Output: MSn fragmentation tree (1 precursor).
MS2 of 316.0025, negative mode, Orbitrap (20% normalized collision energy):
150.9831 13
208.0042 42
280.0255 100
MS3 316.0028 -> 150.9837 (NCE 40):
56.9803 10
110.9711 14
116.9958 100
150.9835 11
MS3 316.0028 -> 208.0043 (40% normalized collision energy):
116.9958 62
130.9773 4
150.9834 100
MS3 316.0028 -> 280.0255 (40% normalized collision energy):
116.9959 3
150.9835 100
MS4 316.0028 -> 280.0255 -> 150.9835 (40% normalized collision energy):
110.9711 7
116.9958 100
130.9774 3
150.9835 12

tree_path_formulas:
C10H10ClF3NO3S- -(C5H8ClNO3)-> C5H2F3S-
C10H10ClF3NO3S- -(ClFH6O3)-> C10H4F2NS-
C10H10ClF3NO3S- -(ClH)-> C10H9F3NO3S- -(C5H7NO3)-> C5H2F3S-
adduct	[M+Cl]-
formula	C10H10F3NO3S
smiles	CN(CCC(=O)O)C(=O)c1ccsc1C(F)(F)F
